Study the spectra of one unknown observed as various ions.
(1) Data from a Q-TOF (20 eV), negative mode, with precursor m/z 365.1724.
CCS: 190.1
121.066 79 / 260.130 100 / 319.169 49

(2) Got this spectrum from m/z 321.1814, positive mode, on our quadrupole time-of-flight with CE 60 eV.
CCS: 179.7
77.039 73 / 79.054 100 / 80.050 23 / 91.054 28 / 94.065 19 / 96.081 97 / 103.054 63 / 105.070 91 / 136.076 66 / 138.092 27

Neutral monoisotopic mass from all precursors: 320.1742 from 365.1724 as [M+HCOO]-; 320.1741 from 321.1814 as [M+H]+.
FORMULA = C17H24N2O4
FRAGMENTS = from the [M+HCOO]- precursor, 319.169 C17H23N2O4-; 260.130 C15H18NO3-; 121.066 C8H9O-
SMILES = O=C(N)CC1(O)CCCN(C(=O)COc2ccc(CC)cc2)C1
